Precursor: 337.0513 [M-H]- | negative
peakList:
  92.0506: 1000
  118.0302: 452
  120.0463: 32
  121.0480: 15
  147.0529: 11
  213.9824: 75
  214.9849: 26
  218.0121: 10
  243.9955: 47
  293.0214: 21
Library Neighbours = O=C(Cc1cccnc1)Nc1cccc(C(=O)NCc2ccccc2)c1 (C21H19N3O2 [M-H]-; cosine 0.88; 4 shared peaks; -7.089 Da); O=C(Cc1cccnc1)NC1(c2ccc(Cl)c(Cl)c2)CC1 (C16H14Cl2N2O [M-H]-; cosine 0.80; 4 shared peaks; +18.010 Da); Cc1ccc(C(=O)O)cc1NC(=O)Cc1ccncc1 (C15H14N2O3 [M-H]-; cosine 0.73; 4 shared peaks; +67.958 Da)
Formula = C16H16Cl2N2O2
Fragments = 213.9824 C9H6Cl2NO-, 118.0302 C7H4NO-, 92.0506 C6H6N-
Smiles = O=C(Cc1cccnc1)N(CCO)Cc1ccc(Cl)c(Cl)c1
Instrument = Bruker timsTOF Pro 2
Collision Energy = stepped 20/40/60 eV
Ccs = 181.5
